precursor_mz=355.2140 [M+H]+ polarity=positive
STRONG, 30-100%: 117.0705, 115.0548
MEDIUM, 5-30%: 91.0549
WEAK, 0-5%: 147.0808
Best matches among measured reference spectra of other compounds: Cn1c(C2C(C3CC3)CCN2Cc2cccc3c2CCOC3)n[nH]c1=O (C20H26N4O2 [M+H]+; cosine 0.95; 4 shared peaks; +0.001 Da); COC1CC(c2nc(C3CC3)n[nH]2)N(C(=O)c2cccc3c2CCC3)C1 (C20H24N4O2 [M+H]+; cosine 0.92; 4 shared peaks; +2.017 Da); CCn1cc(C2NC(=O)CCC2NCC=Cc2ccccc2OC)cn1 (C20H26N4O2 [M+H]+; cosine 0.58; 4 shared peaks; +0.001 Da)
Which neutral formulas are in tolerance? C10H27FN10OS (-1.9 ppm), C14H28F2N4O4 (-3.2 ppm), C20H26N4O2 (+3.2 ppm), C10H24F2N10O2 (+4.4 ppm), C19H30O6 (+7.0 ppm); 37 CHNOPSFCl formulas within 10 ppm
Based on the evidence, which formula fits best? C20H26N4O2
What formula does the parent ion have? C20H27N4O2+
Resolved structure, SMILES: Cn1c(C2C(C3CC3)CCN2Cc2ccc3c(c2)COCC3)n[nH]c1=O
Instrument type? Bruker timsTOF Pro 2
Energy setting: 60 eV
CCS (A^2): 185.2
